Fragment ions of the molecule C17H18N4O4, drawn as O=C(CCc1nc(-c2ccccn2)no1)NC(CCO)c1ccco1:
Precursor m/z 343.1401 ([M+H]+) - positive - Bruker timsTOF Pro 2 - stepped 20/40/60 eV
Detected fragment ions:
m/e: 67.0549; 78.0348; 79.0548; 81.0340; 95.0496; 107.0496; 120.0560; 125.0601; 174.0666; 202.0617; 219.0880; 325.1303; 343.1415
Relative: 7; 4; 4; 48; 100; 11; 32; 78; 11; 8; 86; 5; 4
ann: C5H7+; C5H4N+; C6H7+; C5H5O+; C6H7O+; C7H7O+; C6H6N3+; C7H9O2+; C9H8N3O+; C10H8N3O2+; C10H11N4O2+; C17H17N4O3+; C17H19N4O4+
CCS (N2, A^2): 177.2
